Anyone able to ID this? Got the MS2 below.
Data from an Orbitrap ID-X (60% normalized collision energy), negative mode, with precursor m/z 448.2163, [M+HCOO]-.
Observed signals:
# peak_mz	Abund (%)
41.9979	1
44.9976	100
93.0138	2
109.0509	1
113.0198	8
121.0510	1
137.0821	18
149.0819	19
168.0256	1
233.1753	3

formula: C21H27F2N5O
groups: amide; aniline nitrogen; benzene ring; piperidine; pyrimidine; aryl fluoride
smiles: CCNc1cc(N2CCCC(CCC(=O)NCc3cc(F)cc(F)c3)C2)ncn1
